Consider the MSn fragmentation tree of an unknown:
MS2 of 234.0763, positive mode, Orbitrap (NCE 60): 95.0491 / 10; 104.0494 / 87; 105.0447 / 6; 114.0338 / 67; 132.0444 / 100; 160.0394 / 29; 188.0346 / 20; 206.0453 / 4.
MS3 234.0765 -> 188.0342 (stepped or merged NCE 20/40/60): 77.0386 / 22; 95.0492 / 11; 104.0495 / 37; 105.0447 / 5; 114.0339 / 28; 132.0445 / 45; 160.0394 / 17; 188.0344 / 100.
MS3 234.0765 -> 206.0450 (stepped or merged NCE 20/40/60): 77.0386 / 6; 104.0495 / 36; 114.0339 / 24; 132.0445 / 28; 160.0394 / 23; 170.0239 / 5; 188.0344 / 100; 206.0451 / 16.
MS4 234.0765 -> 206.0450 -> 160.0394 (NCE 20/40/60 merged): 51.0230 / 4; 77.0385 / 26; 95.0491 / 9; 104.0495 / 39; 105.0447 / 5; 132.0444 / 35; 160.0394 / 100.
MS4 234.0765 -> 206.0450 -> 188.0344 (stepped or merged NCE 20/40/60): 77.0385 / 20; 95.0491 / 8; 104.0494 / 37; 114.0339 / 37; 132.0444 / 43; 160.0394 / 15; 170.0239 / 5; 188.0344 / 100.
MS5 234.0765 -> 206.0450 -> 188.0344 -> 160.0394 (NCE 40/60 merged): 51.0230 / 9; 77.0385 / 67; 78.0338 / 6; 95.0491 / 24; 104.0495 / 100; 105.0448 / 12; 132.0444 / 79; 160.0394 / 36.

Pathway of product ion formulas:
C12H12NO4+ -(C2H6O)-> C10H6NO3+
C12H12NO4+ -(C2H4)-> C10H8NO4+ -(CH2O2)-> C9H6NO2+
C12H12NO4+ -(C2H4)-> C10H8NO4+ -(H2O)-> C10H6NO3+ -(CO)-> C9H6NO2+
1. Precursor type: [M+H]+
2. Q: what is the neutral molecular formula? C12H11NO4
3. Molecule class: Quinolines and derivatives / Quinolones and derivatives
4. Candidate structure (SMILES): CCOC(=O)C1C(=O)C(=O)Nc2ccccc21
